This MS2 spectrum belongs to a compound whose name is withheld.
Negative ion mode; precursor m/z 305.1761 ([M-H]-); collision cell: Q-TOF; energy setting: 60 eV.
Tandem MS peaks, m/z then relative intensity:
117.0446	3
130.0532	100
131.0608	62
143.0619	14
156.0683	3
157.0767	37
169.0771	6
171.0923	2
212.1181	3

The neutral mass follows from [M-H]- as 305.1761 + 1.0073 = 306.1834 Da.
Entry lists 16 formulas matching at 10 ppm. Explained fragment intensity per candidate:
C19H22N4 -3.5 ppm, 100%
C16H23FN4O -7.2 ppm, 100%
C18H27ClN2 -9.5 ppm, 96%
C14H22N6O2 +9.6 ppm, 100%
Tie-break: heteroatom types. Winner C19H22N4 (-3.5 ppm, RDBE 11); runner-up C14H22N6O2 needs more element kinds.
Identify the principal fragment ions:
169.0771 C11H9N2-, loss of C8H12N2
157.0767 C10H9N2-, loss of C9H12N2
156.0683 C10H8N2-, loss of C9H13N2
143.0619 C9H7N2-, loss of C10H14N2
131.0608 C8H7N2-, loss of C11H14N2
130.0532 C8H6N2-, loss of C11H15N2
Parts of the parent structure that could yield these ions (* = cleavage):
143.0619 *C(*)Cc1nc2ccccc2[nH]1
131.0608 *Cc1nc2ccccc2[nH]1
130.0532 *Cc1nc2ccccc2[nH]1
Answer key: 2-({1-[(pyridin-4-yl)methyl]piperidin-4-yl}methyl)-1H-1,3-benzodiazole (C19H22N4); SMILES c1ccc2[nH]c(CC3CCN(Cc4ccncc4)CC3)nc2c1
